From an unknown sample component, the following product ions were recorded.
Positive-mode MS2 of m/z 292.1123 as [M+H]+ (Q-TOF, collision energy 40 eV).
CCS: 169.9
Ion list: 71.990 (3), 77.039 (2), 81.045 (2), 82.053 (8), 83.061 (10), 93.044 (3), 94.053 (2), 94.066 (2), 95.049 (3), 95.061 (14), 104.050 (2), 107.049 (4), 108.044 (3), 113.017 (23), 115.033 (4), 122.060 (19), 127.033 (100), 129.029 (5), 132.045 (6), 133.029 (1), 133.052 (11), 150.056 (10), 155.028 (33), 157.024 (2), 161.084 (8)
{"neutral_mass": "291.1041", "formula": "C14H17N3O2S", "rdbe": "8", "smiles": "n1ccn(C)c1SCC(=O)Nc1ccc(OCC)cc1"}
